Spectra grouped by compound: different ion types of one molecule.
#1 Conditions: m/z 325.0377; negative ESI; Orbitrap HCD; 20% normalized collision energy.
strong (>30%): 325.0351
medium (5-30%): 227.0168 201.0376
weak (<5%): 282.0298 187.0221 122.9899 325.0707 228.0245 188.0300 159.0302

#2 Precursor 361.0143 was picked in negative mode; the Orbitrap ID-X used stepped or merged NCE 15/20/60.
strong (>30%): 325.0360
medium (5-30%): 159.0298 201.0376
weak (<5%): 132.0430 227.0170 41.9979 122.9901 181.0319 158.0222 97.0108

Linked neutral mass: 326.0450 from 325.0377 as [M-H]-, 326.0449 from 361.0143 as [M+Cl]-
Question: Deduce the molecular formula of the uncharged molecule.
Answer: C13H9F3N4OS
Question: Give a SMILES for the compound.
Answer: O=C(Cc1cccs1)Nc1cnc2cc(C(F)(F)F)nn2c1
